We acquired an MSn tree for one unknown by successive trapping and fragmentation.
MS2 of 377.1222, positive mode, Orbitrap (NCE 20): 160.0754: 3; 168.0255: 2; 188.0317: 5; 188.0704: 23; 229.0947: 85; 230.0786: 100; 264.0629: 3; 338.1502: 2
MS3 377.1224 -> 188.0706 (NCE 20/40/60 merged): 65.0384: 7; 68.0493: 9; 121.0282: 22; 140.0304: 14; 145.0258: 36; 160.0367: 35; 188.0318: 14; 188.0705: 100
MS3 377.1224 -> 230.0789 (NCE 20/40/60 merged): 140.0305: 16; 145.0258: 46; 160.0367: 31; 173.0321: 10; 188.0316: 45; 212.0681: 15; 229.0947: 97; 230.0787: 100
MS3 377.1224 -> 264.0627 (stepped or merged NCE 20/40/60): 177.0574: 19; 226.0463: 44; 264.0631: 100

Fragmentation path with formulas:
C18H16F3N4O2+ -(C7H5N3O)-> C11H11F3NO+
adduct	[M+H]+
formula	C18H15F3N4O2
smiles	O=C(CCCn1nnc2ccccc2c1=O)Nc1ccc(C(F)(F)F)cc1
